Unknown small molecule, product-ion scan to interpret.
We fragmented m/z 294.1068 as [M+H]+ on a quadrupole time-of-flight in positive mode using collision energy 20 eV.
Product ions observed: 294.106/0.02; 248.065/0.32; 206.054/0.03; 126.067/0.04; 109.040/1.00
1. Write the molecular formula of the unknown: C11H14F3N3O3
2. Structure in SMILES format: CCOC(=O)CC(NC(=O)c1ccn(C)n1)C(F)(F)F
3. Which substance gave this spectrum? ethyl 4,4,4-trifluoro-3-[(1-methyl-1H-pyrazol-3-yl)formamido]butanoate
